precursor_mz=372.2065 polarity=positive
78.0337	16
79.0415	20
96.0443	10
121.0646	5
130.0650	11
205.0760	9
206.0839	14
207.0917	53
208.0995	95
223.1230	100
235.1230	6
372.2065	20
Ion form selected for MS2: [M+H]+
Which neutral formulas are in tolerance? C14H31F2N5S2 (+0.9 ppm), C24H25N3O (-1.5 ppm), C18H30ClF4N (-2.9 ppm), C21H26FN3O2 (-4.5 ppm); 26 CHNOPSFCl formulas within 5 ppm
Empirical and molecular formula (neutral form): C24H25N3O
Report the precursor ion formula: C24H26N3O+
Which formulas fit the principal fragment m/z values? 235.1230 C16H15N2+; 223.1230 C15H15N2+; 208.0995 C14H12N2+; 207.0917 C14H11N2+; 206.0839 C14H10N2+; 205.0760 C14H9N2+; 130.0650 C9H8N+; 121.0646 C8H9O+
Propose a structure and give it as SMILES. c1cc(CNCc2c(-c3ccc(CC)cc3)nc3ccccn23)ccc1OC
Molecule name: {[2-(4-ETHYLPHENYL)IMIDAZO[1,2-A]PYRIDIN-3-YL]METHYL}[(4-METHOXYPHENYL)METHYL]AMINE
Instrument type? Orbitrap ID-X, MSn scans merged into one pseudo-MS2
Collision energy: stepped or merged NCE 20/40/45/60
